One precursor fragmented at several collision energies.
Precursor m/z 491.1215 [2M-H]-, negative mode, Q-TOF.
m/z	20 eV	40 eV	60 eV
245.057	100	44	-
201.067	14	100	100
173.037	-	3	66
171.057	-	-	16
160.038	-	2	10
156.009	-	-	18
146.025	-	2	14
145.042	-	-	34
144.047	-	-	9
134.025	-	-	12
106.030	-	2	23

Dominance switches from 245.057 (C12H9N2O4-) to 201.067 (C11H9N2O2-) across the collision energy range.
formula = C12H10N2O4
smiles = O=C(O)c1cc(-c2ccc3c(c2)OCCO3)[nH]n1
name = 5-(2,3-dihydro-1,4-benzodioxin-6-yl)-1H-pyrazole-3-carboxylic acid
